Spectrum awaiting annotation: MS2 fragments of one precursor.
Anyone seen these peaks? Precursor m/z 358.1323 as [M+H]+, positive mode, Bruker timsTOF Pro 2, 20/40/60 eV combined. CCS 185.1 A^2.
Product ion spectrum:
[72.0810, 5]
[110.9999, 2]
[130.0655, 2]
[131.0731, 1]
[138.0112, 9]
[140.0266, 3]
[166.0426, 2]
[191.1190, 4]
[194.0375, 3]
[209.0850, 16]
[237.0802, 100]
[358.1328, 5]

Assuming [M+H]+, what neutral mass results? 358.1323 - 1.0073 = 357.1250 Da.
Formula: C19H20ClN3O2, +1.7 ppm, RDBE 11 (one of 73 candidates at 10 ppm).
Formulas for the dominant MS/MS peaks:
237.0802 C12H14ClN2O+, loss of C7H7NO
209.0850 C11H14ClN2+, loss of C8H7NO2
140.0266 C7H7ClN+, loss of C12H14N2O2
138.0112 C7H5ClN+, loss of C12H16N2O2
72.0810 C4H10N+, loss of C15H11ClN2O2
Observed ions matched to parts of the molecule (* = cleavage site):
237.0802 *CN(C)C1CCN(c2ccccc2Cl)C1=O
140.0266 *CN(*)c1ccccc1Cl
138.0112 *CN(*)c1ccccc1Cl
Correct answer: CN(CC(=O)Nc1ccccc1)C1CCN(c2ccccc2Cl)C1=O with formula C19H20ClN3O2
